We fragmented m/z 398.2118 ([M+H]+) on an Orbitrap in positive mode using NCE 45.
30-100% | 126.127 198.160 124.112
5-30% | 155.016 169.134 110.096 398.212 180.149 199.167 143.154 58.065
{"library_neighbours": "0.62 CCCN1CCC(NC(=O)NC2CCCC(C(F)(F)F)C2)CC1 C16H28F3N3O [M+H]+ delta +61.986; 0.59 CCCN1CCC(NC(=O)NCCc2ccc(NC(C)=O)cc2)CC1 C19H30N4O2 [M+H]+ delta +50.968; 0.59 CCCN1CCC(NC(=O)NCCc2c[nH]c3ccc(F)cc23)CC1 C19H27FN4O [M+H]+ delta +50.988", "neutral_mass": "397.2035", "candidate_formulas": "C19H29ClFN5O (+0.1 ppm), C12H31N9O2S2 (+0.8 ppm), C19H31N3O4S (+2.5 ppm), C18H33ClFNO5 (+3.5 ppm), C19H31F4NOS (-4.3 ppm); 35 CHNOPSFCl formulas within 5 ppm", "formula": "C19H31N3O4S", "rdbe": "6", "smiles": "Cc1ccc(S(=O)(=O)NC(C(=O)NCC2(C)CCN(C)CC2)C(C)O)cc1"}
